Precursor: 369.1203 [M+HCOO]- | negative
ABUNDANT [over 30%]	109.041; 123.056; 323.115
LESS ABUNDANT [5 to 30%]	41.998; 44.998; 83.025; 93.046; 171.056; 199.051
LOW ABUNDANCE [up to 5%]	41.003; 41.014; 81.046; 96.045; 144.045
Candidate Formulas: C17H16N4O3 (-0.4 ppm), C13H20F3N2O2P (+2.0 ppm), C14H17FN4O4 (-4.0 ppm), C17H19ClF2N2 (+5.0 ppm); 26 CHNOPSFCl formulas within 5 ppm
Formula: C17H16N4O3
Neutral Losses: CH2O2 (formic acid from the adduct) to 323.115
Smiles: Cc1cc(=O)n(CC(=O)NCc2ccc(-c3ccoc3)nc2)cn1
Instrument: Orbitrap ID-X, MSn scans merged into one pseudo-MS2
Collision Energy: stepped or merged NCE 15/20/40/60
